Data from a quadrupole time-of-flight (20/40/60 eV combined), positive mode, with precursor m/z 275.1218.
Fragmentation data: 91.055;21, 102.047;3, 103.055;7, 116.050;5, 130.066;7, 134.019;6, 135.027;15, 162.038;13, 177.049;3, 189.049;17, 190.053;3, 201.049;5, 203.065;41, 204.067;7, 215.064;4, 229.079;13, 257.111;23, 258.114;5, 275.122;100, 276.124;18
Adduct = [M+H]+
Neutral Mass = 274.1140
Formula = C15H18N2OS
Smiles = C1CCN(c2ncc(-c3ccccc3)s2)CCC1O
Name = 1-(5-Phenyl-1,3-thiazol-2-yl)azepan-4-ol
